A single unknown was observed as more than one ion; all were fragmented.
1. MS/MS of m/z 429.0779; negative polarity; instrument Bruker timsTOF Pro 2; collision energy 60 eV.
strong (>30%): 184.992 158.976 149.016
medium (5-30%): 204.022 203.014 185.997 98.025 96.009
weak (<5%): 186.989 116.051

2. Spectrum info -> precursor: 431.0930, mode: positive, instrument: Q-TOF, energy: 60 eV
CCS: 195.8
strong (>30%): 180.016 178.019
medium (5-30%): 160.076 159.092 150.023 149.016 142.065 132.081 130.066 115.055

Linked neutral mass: 430.0852 from 429.0779 as [M-H]-; 430.0857 from 431.0930 as [M+H]+
Provide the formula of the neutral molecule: C22H20Cl2N2O3
Exercise: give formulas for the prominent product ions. from the [M+H]+ precursor, 160.076 C10H10NO+; 159.092 C10H11N2+; 149.016 C9H6Cl+; 132.081 C9H10N+; 115.055 C9H7+
Which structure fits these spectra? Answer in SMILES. COC(=O)C(Cc1c[nH]c2ccccc12)NC(=O)C1CC1c1ccc(Cl)cc1Cl
